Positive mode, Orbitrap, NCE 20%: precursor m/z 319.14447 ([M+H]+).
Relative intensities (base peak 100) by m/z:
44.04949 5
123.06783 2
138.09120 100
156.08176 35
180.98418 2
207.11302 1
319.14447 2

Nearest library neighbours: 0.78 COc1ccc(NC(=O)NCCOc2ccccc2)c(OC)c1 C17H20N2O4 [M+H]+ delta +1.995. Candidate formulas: C20H18N2O2 (+1.1 ppm), C17H19FN2O3 (-2.4 ppm), C18H23O3P (-4.0 ppm); 23 CHNOPSFCl formulas within 5 ppm. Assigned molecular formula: C17H19FN2O3. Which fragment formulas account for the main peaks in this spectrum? 156.08176 C8H11FNO+, 138.09120 C8H12NO+, 44.04949 C2H6N+. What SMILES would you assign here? O(C)c1ccc(C)cc1NC(=O)NCCOc1ccc(F)cc1.
